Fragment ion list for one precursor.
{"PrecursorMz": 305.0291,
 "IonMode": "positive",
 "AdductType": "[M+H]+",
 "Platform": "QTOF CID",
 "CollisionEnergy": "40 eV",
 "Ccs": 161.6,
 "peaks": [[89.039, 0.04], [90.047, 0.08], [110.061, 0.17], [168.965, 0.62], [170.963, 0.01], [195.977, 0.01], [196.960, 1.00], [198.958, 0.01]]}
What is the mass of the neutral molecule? 304.0211. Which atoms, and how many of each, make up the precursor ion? C14H14BrN2O+. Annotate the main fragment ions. 196.960 C8H6BrO+; 168.965 C7H6Br+; 90.047 C7H6+; 89.039 C7H5+. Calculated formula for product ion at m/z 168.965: C7H6Br+. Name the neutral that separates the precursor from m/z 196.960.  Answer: C6H8N2. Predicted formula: C14H13BrN2O. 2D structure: Cc1cc(NC(=O)c2cccc(C)c2Br)ccn1. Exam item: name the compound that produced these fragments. 2-bromo-3-methyl-N-(2-methylpyridin-4-yl)benzamide.
